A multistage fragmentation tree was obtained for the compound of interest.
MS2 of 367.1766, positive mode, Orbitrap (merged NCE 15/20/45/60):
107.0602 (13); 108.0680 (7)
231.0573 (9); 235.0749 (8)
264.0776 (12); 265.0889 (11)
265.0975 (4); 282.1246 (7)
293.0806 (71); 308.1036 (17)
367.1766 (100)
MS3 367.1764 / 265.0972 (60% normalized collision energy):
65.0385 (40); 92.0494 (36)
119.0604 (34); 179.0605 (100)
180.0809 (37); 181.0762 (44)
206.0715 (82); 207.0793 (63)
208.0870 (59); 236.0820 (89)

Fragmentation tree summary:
C20H23N4O3+, minus C4H10N2O gives C16H13N2O2+
Ion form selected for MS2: [M+H]+
Assigned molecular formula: C20H22N4O3
Assign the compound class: Benzodiazines
Can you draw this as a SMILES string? CCCNC(=O)N1N=C(c2ccc(N)cc2)c2cc3c(cc2C1C)OCO3
